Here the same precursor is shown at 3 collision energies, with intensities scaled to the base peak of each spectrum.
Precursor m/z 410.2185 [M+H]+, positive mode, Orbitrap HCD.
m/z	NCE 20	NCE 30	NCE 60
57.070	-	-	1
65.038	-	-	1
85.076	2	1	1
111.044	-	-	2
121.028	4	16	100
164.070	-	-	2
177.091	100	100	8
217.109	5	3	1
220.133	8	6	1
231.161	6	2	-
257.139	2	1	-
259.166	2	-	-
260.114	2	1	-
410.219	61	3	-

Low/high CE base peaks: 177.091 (C11H13O2+) / 121.028 (C7H5O2+).
1. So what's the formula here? C22H27N5O3
2. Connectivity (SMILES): CCCCOc1ccc(C(=O)NCCn2nc(-n3nc(C)cc3C)ccc2=O)cc1
